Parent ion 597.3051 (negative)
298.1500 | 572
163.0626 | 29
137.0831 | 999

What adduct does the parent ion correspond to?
[2M-H]-
Monoisotopic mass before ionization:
299.1558
Give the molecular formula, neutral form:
C13H19F2N5O
Ion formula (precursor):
C26H37F4N10O2-
Proposed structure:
O=C(NCc1nc(C2CC2)n[nH]1)NC1CCC(F)(F)CC1
Instrument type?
Bruker timsTOF Pro 2
Collision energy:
40 eV
CCS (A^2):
234.7
